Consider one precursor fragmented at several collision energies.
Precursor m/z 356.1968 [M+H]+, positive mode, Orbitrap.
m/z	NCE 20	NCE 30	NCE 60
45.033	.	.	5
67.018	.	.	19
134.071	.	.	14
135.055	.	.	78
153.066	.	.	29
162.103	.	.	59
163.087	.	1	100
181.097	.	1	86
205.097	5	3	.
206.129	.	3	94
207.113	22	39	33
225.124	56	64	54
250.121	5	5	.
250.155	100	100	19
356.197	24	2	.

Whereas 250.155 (C13H20N3O2+) is the most intense fragment under gentle conditions, 163.087 (C9H11N2O+) prevails under harsh ones.
FRAGMENTS: 250.155 C13H20N3O2+, 207.113 C11H15N2O2+, 206.129 C11H16N3O+, 181.097 C9H13N2O2+, 163.087 C9H11N2O+, 162.103 C9H12N3+, 135.055 C7H7N2O+, 134.071 C7H8N3+
FORMULA: C20H25N3O3
SMILES: N1(C(=O)c2nn(CC)c3c2CC(C)OC3C)CCOc2ccccc2C1
